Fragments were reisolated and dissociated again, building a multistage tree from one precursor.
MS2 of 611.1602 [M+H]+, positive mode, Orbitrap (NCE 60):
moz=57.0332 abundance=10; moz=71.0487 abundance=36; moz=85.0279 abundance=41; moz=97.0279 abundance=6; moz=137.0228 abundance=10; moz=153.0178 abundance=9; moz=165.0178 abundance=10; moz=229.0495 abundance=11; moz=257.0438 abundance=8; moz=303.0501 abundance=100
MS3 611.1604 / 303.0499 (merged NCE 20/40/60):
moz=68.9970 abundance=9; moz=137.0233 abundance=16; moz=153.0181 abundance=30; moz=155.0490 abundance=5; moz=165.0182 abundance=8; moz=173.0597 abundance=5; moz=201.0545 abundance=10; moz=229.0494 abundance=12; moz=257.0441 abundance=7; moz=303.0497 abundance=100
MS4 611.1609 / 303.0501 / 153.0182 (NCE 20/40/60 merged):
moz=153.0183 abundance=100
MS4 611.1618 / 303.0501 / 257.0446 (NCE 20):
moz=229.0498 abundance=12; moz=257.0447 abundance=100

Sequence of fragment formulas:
C27H31O16+, minus C12H20O9 gives C15H11O7+, minus C8H6O3 gives C7H5O4+
C27H31O16+, minus C12H20O9 gives C15H11O7+, minus CH2O2 gives C14H9O5+
Formula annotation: C27H30O16. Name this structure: RUTIN. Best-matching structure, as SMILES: O1C(COC2OC(C)C(O)C(O)C2O)C(O)C(O)C(O)C1Oc1c(-c2ccc(O)c(O)c2)oc2cc(O)cc(O)c2c1=O. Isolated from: Hypericum perforatum, Styphnolobium japonicum and 668 more.
